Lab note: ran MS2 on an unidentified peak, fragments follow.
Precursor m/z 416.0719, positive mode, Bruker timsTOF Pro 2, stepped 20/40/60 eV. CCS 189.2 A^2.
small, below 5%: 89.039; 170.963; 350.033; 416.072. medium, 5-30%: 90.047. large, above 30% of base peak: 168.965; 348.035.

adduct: [M+H]+
fragments: 348.035 C15H15BrN3O2+; 168.965 C7H6Br+; 90.047 C7H6+
formula: C18H18BrN5O2
smiles: Cn1nc(C(=O)N(CCn2ccnc2)Cc2ccccc2Br)ccc1=O
